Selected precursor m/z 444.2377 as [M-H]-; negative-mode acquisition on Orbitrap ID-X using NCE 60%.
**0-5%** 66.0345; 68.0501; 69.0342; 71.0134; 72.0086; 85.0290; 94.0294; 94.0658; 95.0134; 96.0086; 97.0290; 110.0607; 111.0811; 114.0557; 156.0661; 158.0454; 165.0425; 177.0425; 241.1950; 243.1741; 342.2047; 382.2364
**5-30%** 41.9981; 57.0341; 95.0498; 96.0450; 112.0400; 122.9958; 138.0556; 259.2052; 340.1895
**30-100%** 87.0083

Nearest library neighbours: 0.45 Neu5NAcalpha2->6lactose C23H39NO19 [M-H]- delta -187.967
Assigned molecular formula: C25H35NO6
Molecular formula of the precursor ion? C25H34NO6-
Top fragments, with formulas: 340.1895 C21H26NO3-; 138.0556 C7H8NO2-; 122.9958 C5HNO3-; 112.0400 C5H6NO2-; 96.0450 C5H6NO-; 87.0083 C3H3O3-; 57.0341 C3H5O-; 41.9981 CNO-
Telltale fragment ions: 41.9981 = cyanate
Assigned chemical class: Prenol lipids / Sesquiterpenoids
Assigned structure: O=C1NC(CC(C)(O)C(=O)O)C(=O)C1=C(O)C1C(C(C)=CC)C=CC2CC(C)CC(C)C21
Producer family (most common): Chaetomiaceae
